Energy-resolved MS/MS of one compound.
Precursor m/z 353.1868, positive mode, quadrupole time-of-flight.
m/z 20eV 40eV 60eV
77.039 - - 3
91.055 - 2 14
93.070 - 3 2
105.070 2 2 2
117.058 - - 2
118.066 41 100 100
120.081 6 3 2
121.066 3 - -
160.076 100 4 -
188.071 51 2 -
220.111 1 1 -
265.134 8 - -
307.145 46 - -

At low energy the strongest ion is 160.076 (C10H10NO+), but at high energy 118.066 (C8H8N+) outgrows it.
{"adduct": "[M+H]+", "formula": "C21H24N2O3", "smiles": "CCOCc1ccccc1CNC(=O)C1Cc2ccccc2N1C(C)=O", "name": "(2S)-1-acetyl-N-{[2-(ethoxymethyl)phenyl]methyl}-2,3-dihydro-1H-indole-2-carboxamide"}
